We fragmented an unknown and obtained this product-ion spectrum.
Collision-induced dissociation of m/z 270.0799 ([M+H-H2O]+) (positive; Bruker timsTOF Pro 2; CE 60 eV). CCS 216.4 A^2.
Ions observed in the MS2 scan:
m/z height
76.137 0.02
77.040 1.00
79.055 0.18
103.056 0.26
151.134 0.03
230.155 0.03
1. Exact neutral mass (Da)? 287.0827
2. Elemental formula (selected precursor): C12H16NO4S+
3. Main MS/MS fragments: 79.055 C6H7+, 77.040 C6H5+
4. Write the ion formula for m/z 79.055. C6H7+
5. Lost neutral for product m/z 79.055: C6H9NO4S
6. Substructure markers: 77.040 = phenyl
7. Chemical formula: C12H17NO5S
8. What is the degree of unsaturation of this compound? 5
9. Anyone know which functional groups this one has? carboxylic acid, alcohol, sulfonamide, benzene ring
10. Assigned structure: O=C(O)C(CCO)NS(=O)(=O)c1ccccc1CC
11. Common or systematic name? 2-(2-ethylbenzenesulfonamido)-4-hydroxybutanoic acid
